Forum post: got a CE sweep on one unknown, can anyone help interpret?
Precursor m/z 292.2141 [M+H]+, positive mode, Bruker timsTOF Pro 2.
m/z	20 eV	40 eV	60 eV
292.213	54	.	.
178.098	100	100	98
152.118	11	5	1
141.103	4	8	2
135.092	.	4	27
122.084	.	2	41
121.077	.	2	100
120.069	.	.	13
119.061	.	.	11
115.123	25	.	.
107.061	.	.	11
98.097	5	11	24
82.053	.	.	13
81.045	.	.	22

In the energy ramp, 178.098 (C9H12N3O+) starts as the base peak and 121.077 (C7H9N2+) ends as it.
Which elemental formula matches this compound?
C15H25N5O
What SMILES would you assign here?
N(CC1CCn2ccnc2C1)C(=O)NCC1CCCN1C
